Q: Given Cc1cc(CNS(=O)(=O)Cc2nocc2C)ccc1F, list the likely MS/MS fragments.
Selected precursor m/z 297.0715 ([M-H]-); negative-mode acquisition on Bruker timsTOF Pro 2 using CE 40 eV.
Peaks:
large, over 30%: 63.963 / 109.045 / 123.061. medium, 5 to 30%: 64.970 / 64.973 / 82.030 / 98.061 / 103.981 / 166.013 / 184.025 / 202.033. small, up to 5%: 151.066 / 165.009.
CCS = 167.4
